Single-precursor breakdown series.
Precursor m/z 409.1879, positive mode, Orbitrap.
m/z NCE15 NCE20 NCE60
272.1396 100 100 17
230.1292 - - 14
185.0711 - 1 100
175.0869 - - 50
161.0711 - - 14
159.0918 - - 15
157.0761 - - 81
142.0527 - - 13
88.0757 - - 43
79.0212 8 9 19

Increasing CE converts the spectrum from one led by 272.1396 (C15H18N3O2+) to one led by 185.0711 (C11H9N2O+).
Q: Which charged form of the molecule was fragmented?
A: [M+H]+
Q: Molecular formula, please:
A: C22H24N4O4
Q: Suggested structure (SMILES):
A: Cc1cc(C(C)Nc2ccccc2C(=O)O)c2nc(N3CCOCC3)cc(=O)n2c1
